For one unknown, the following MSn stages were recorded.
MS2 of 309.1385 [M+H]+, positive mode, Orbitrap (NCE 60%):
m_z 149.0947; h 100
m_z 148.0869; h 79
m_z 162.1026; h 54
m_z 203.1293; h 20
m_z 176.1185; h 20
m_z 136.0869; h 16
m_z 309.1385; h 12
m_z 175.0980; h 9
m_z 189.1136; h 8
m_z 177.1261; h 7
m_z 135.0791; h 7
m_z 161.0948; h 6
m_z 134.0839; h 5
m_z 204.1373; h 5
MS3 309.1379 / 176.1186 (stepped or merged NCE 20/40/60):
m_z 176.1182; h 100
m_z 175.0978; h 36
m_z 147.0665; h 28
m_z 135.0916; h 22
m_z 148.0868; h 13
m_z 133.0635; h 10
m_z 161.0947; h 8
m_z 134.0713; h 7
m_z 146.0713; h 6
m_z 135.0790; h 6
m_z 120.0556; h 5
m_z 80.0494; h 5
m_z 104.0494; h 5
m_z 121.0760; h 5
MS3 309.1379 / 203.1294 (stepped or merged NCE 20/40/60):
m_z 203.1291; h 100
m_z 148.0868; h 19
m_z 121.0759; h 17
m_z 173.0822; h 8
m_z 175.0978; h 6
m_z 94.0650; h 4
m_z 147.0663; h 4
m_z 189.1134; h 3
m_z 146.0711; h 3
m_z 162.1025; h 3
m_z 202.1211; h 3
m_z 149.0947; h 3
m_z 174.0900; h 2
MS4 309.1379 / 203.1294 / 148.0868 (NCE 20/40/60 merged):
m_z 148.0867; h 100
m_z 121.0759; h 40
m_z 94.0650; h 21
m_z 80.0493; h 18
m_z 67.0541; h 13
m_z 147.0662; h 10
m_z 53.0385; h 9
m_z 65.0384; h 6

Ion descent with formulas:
C14H21N4O2S+, minus C4H7NO2S gives C10H14N3+
C14H21N4O2S+, minus C3H6O2S gives C11H15N4+, minus C3H5N gives C8H10N3+
{"formula": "C14H20N4O2S", "smiles": "O=S(=O)(C1CC1)N1CCN(c2ncnc3c2CCC3)CC1"}
